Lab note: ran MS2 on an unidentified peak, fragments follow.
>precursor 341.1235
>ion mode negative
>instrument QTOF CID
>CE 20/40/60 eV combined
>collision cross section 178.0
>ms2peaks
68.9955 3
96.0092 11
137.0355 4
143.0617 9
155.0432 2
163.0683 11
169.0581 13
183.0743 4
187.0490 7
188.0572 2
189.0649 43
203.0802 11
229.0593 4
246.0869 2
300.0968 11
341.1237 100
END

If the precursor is [M-H]-, then M = 341.1235 + 1.0073 = 342.1308 Da.
Exam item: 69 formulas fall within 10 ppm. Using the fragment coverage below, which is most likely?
C16H21F2N2O2P -0.3 ppm, 98%
C15H17F3N4O2 +1.2 ppm, 100%
C10H15FN10O3 -1.4 ppm, 95%
C13H14N10O2 +1.9 ppm, 98%
C11H19N8O3P -2.9 ppm, 95%
C15H17F3N4O2 accounts for m/z 68.9955 as CF3-, something the runner-up C13H14N10O2 cannot do.
Since C15H17F3N4O2 explains more fragment intensity than any rival, it was chosen (+1.2 ppm, RDBE 8).
Diagnostic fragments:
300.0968 C13H13F3N3O2-, loss of acetonitrile (C2H3N)
203.0802 C9H10F3N2-, loss of C6H6N2O2
189.0649 C8H8F3N2-, loss of C7H8N2O2
187.0490 C8H6F3N2-, loss of C7H10N2O2
183.0743 C9H9F2N2-, loss of C6H7FN2O2
169.0581 C8H7F2N2-, loss of C7H9FN2O2
143.0617 C9H7N2-, loss of C6H9F3N2O2
Confirmed: C1CCc2c(C(F)(F)F)nn(CC(=O)NCc3cc(C)no3)c2C1 (C15H17F3N4O2).
